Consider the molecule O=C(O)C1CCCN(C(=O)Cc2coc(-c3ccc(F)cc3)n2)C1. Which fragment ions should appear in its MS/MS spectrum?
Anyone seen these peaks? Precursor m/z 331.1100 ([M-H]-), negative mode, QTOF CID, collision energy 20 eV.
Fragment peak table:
331.107 287
287.119 34
202.034 63
128.072 999
Ion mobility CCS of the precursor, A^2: 192.1
